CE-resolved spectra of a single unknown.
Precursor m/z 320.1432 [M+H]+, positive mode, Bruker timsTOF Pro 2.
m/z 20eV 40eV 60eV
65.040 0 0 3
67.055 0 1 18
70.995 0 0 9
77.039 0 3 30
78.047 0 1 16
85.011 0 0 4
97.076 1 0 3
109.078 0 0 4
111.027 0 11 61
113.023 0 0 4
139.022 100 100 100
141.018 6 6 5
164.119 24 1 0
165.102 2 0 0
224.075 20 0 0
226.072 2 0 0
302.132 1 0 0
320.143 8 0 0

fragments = 224.075 C11H14NO2S+, 164.119 C9H14N3+, 139.022 C7H7OS+, 111.027 C6H7S+
formula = C16H21N3O2S
smiles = Cc1cc(C(=O)NC2CCOC2c2cnn(C)c2C)c(C)s1
